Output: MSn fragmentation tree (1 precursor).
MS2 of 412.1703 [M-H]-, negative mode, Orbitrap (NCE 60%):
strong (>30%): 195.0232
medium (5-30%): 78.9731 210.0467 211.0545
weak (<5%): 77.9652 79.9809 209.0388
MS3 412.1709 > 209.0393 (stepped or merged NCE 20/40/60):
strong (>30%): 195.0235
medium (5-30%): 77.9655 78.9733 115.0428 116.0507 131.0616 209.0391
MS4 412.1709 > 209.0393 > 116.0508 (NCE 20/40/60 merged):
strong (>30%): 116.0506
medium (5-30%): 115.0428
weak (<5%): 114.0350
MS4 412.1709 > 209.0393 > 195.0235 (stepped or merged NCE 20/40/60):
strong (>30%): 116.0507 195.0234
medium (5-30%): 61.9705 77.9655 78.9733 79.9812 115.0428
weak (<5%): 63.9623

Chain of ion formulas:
C22H26N3O3S- -(C13H17NO)-> C9H9N2O2S- -(CH3NO2S)-> C8H6N-
C22H26N3O3S- -(C13H17NO)-> C9H9N2O2S- -(CH2)-> C8H7N2O2S-
1. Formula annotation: C22H27N3O3S
2. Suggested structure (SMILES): Cc1cc(C)c2c(c1)N(CC(=O)N1c3ccc(S(N)(=O)=O)cc3CC1C)CCC2
